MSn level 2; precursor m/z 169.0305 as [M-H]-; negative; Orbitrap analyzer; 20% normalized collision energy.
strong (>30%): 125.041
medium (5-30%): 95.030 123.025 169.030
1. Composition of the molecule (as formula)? C8H7FO3
2. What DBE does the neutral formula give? 5
3. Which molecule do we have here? 4-Fluoromandelic acid
4. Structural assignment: O=C(O)C(O)c1ccc(F)cc1
